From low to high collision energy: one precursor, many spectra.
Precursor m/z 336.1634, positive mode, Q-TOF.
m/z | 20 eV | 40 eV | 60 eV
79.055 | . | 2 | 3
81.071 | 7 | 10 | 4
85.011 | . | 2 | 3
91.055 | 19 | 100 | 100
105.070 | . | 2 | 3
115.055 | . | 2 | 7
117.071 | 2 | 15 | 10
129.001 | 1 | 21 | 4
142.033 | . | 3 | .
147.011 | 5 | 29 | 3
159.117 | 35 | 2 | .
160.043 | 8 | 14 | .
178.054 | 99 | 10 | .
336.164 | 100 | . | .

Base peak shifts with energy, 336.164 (C18H26NO3S+) first, then 91.055 (C7H7+) at the top of the ramp.
ADDUCT: [M+H]+
FRAGMENTS: 178.054 C6H12NO3S+, 160.043 C6H10NO2S+, 159.117 C12H15+, 147.011 C5H7O3S+, 129.001 C5H5O2S+, 117.071 C9H9+, 91.055 C7H7+, 81.071 C6H9+
FORMULA: C18H25NO3S
SMILES: N(C)(C(=O)C1CCS(=O)(=O)C1)C1CCC(c2ccccc2)CC1
